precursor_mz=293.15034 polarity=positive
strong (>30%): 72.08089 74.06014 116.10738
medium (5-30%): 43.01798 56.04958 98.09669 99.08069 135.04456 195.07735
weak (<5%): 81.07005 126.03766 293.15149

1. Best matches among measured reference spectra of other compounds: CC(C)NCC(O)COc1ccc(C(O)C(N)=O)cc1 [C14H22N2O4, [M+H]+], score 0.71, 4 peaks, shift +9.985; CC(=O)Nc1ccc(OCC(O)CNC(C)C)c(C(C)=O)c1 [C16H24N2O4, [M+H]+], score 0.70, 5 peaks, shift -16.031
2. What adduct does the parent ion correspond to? [M+H]+
3. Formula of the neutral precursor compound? C15H20N2O4
4. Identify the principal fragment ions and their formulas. 116.10738 C6H14NO+, 74.06014 C3H8NO+, 72.08089 C4H10N+
5. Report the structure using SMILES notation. C(NC(=O)NC1CC(C)OC1C)c1cccc(C(=O)O)c1
6. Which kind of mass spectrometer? Orbitrap ID-X
7. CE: NCE 30
